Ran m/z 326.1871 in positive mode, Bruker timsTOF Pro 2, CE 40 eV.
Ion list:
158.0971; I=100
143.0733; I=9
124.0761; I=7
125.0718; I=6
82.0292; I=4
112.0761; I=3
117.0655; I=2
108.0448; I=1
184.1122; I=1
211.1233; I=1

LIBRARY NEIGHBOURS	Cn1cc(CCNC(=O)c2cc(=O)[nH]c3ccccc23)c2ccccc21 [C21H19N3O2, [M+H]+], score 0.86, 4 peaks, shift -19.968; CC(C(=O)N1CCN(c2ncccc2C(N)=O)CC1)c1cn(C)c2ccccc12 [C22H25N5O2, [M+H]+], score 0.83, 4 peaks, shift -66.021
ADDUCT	[M+H]+
FORMULA	C19H23N3O2
FRAGMENTS	158.0971 C11H12N+; 143.0733 C10H9N+; 125.0718 C6H9N2O+; 124.0761 C7H10NO+; 82.0292 C4H4NO+
GROUPS	amide; benzene ring; indole
SMILES	CCCc1ncc(CNC(=O)C(C)c2cn(C)c3ccccc23)o1
